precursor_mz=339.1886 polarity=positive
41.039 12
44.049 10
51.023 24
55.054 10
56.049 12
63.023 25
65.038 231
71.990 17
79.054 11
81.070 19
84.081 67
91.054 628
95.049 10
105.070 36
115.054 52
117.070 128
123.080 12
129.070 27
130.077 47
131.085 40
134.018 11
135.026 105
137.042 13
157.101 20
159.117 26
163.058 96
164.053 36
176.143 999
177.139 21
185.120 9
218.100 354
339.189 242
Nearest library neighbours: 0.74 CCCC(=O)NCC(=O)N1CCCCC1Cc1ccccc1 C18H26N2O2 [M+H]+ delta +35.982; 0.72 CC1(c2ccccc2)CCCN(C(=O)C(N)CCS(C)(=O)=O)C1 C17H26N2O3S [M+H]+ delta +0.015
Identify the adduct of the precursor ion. [M+H]+
Give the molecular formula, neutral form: C21H26N2S
Sum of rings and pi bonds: 10
Structure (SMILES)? Cc1cc(C)cc(NC(=S)N2CCC(Cc3ccccc3)CC2)c1
Which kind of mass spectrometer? Orbitrap ID-X, MSn scans merged into one pseudo-MS2
CE: NCE 20/30/40/60 merged
